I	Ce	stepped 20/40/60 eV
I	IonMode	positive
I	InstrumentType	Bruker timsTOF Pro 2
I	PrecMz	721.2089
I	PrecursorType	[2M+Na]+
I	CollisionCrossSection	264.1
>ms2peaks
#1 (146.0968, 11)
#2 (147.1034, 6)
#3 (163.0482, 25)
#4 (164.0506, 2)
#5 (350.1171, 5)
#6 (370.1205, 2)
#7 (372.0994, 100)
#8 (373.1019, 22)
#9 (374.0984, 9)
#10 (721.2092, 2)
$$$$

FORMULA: C16H19N3O4S
SMILES: CCOC(=O)c1cn[nH]c1S(=O)(=O)N1CCCc2cc(C)ccc21
